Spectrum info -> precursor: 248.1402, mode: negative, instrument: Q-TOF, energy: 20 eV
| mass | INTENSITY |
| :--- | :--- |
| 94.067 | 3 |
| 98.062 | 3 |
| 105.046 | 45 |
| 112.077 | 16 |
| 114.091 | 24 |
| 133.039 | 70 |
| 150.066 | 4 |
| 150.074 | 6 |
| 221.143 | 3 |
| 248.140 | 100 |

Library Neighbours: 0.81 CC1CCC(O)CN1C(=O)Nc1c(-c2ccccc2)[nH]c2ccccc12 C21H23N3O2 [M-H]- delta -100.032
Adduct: [M-H]-
Neutral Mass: 249.1477
Formula: C13H19N3O2
Fragments: 150.066 C7H8N3O-; 133.039 C7H5N2O-; 114.091 C6H12NO-; 112.077 C6H10NO-; 105.046 C6H5N2-; 98.062 C5H8NO-; 94.067 C6H8N-
Name: 2-(hydroxymethyl)-2-methyl-N-[(pyridin-3-yl)methyl]pyrrolidine-1-carboxamide
Smiles: CC1(CO)CCCN1C(=O)NCc1cccnc1
